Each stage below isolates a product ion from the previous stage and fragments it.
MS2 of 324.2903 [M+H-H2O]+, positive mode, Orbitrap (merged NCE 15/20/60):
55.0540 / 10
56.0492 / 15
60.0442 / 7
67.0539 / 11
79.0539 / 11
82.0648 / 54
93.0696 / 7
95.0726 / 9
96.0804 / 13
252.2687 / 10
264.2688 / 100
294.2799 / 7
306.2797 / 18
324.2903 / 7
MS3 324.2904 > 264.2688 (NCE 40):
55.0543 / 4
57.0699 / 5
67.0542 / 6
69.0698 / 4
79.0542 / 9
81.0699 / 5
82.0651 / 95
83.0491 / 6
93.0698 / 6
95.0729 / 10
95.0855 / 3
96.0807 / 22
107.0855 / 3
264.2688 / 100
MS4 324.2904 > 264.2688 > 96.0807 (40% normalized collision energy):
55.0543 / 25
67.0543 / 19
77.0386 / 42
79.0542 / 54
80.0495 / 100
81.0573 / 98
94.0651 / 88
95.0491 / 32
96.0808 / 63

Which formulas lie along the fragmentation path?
C20H38NO2+ -(C2H4O2)-> C18H34N+ -(C12H24)-> C6H10N+
- Molecular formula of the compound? C20H39NO3
- Classification: Sphingolipids / Ceramides
- Propose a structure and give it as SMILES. CCCCCCCCCCCCCC=CC(O)C(CO)NC(C)=O
- Which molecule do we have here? N-acetylsphingosine
